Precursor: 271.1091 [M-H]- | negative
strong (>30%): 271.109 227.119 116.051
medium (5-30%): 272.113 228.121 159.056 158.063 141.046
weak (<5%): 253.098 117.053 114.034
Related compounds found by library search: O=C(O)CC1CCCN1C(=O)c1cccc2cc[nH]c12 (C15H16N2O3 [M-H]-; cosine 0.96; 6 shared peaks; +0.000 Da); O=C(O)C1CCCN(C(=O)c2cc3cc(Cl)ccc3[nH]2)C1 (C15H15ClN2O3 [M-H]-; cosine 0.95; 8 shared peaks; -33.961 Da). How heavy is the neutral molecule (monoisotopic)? 272.1161. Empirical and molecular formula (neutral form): C15H16N2O3. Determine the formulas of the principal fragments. 227.119 C14H15N2O-; 159.056 C9H7N2O-; 141.046 C9H5N2-; 116.051 C8H6N-. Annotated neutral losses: CO2 (carbon dioxide) to 227.119. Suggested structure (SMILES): CC(NC(=O)c1cccc2cc[nH]c12)(C(=O)O)C1CC1. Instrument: Bruker timsTOF Pro 2. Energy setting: 20/40/60 eV combined. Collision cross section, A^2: 163.6.
